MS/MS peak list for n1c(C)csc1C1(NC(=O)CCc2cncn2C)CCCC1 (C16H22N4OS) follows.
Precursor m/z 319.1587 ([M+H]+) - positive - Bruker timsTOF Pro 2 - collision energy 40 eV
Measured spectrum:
tall: 166.069 | medium: 95.061 100.022 137.072 138.038 154.098 | short: 112.022 151.045 164.054 220.145
CCS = 177.5
